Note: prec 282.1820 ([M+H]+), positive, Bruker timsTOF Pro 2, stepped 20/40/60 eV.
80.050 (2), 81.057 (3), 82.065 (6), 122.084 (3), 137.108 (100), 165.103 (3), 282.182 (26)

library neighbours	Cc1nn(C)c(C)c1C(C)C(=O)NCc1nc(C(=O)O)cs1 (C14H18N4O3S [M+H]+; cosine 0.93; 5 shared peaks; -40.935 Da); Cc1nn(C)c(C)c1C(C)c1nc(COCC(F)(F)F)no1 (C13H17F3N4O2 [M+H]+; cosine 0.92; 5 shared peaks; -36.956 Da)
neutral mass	281.1739
candidate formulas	C14H23N3O3 (+2.8 ppm), C12H25F2N3S (+3.6 ppm), C12H20FN7 (-6.0 ppm), C8H24N7O2P (+6.5 ppm), C14H26ClF2N (+9.0 ppm); 11 CHNOPSFCl formulas within 10 ppm
formula	C14H23N3O3
rdbe	5
smiles	Cc1c(C(C)C(=O)NCC(C)CC(=O)O)c(C)nn1C
name	3-methyl-4-[2-(1,3,5-trimethyl-1H-pyrazol-4-yl)propanamido]butanoic acid
